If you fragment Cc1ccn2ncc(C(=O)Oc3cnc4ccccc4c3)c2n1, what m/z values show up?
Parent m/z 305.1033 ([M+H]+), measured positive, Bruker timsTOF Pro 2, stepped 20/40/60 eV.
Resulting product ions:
- s above 30% of base peak: 160.051
- m 5-30%: 105.045, 132.056, 305.104
- w below 5%: 78.034
Ion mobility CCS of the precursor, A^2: 173.1
